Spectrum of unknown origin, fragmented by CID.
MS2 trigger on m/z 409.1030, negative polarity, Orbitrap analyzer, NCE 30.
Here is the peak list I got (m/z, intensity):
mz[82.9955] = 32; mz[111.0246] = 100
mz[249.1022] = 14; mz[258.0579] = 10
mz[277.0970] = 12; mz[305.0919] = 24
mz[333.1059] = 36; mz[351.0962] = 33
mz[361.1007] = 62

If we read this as [M-H]-, the neutral should be 409.1030 + 1.0073 = 410.1103 Da.
5 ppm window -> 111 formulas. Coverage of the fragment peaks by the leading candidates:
C13H21F2N6O3PS +0.3 ppm, 100%
C16H18F4N2O6 +0.4 ppm, 100%
C22H19FN2O3S +0.6 ppm, 100%
C17H22F3O6P -0.8 ppm, 97%
C12H23ClF3N4O4P +1.3 ppm, 100%
Both C22H19FN2O3S and C16H18F4N2O6 account for the product ions equally. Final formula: C22H19FN2O3S (+0.6 ppm, RDBE 14).
Breaking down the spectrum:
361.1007 C21H17N2O2S-, loss of CHFO
351.0962 C20H16FN2OS-, loss of C2H2O2
333.1059 C20H17N2OS-, loss of C2HFO2
305.0919 C18H13N2O3-, loss of C4H5FS
277.0970 C17H13N2O2-, loss of C5H5FOS
249.1022 C16H13N2O-, loss of C6H5FO2S
111.0246 C9H3-, loss of C13H15FN2O3S
82.9955 C4H3S-, loss of C18H15FN2O3
Substructures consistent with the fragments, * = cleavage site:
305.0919 *C(=O)N1CCc2ccc(NC(=O)COc3ccccc3*)cc2C1
277.0970 *c1ccccc1OCC(=O)Nc1ccc2c(c1)CN(*)CC2
82.9955 *c1cccs1
Final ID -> O=C(COc1ccccc1F)Nc1ccc2c(c1)CN(C(=O)c1cccs1)CC2 | C22H19FN2O3S
